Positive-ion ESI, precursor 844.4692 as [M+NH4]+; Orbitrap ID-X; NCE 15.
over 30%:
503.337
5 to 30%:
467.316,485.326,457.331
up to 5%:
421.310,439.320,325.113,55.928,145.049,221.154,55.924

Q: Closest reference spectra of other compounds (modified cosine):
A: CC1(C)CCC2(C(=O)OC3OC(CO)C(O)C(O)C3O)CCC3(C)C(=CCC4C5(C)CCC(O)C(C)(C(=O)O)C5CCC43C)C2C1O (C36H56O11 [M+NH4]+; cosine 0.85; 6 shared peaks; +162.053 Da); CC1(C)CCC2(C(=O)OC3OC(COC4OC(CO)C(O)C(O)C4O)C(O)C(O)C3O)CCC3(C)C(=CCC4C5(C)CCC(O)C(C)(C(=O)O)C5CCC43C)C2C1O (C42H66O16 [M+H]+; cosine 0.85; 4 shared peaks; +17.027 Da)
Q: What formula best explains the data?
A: C42H66O16
Q: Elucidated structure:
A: CC1CCC2(C(=O)OC3OC(COC4OC(CO)C(O)C(O)C4O)C(O)C(O)C3O)CCC3(C)C(=CCC4C5(C)CCC(O)C(C)(C(=O)O)C5CCC43C)C2C1(C)O
